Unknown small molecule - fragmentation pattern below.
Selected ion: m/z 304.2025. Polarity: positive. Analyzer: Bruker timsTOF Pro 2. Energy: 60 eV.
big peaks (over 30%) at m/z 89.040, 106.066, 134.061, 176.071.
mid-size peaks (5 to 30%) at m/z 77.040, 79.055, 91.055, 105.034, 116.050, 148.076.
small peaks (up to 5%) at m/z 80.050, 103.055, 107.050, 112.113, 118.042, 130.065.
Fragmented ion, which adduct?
[M+H]+
What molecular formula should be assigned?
C17H25N3O2
Proposed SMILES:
CC(=O)NCc1ccc(C(=O)N2CCCC(C)C2CN)cc1
